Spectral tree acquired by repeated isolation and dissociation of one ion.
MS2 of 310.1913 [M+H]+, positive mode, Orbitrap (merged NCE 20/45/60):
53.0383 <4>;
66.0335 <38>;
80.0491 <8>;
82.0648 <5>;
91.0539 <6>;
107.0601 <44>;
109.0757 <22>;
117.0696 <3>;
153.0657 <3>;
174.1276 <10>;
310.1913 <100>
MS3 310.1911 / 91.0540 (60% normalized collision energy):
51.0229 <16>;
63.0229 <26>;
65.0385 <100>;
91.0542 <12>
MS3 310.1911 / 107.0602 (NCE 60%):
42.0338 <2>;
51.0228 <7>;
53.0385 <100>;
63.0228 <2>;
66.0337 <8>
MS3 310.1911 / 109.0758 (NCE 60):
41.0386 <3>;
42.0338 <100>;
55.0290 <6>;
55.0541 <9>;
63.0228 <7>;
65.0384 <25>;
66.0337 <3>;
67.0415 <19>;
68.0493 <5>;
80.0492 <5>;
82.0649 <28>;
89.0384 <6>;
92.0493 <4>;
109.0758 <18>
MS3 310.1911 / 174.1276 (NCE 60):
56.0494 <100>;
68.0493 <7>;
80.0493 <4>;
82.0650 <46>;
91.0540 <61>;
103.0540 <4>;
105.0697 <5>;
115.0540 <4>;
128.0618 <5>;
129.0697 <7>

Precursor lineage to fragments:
C19H24N3O+, minus C12H17N3O gives C7H7+
C19H24N3O+, minus C13H17NO gives C6H7N2+
C19H24N3O+, minus C13H15NO gives C6H9N2+
C19H24N3O+, minus C7H8N2O gives C12H16N+
Anyone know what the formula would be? C19H23N3O
Enter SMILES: Cc1ncnc(C(=O)N2CCC(Cc3ccccc3)CC2)c1C
